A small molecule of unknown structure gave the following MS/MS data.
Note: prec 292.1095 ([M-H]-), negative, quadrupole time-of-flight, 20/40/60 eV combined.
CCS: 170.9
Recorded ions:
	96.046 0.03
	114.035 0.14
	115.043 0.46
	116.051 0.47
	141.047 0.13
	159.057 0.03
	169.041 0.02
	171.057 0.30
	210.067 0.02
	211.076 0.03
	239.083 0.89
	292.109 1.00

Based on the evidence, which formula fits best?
C17H15N3O2
Deduced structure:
N#CCCN(Cc1ccco1)C(=O)c1ccc2cc[nH]c2c1
